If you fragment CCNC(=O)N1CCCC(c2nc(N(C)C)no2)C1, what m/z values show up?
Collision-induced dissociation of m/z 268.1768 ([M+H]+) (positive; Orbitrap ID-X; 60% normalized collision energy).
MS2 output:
strong (>30%): 84.0804 [C5H10N+] 112.0501 [C4H6N3O+] 44.0493 [C2H6N+]
medium (5-30%): 56.0492 [C3H6N+] 67.0539 [C5H7+] 84.0552 [C3H6N3+] 112.0753 [C6H10NO+] 42.0337 [C2H4N+] 94.0647 [C6H8N+] 82.0647 [C5H8N+] 110.0596 [C6H8NO+] 55.0540 [C4H7+]
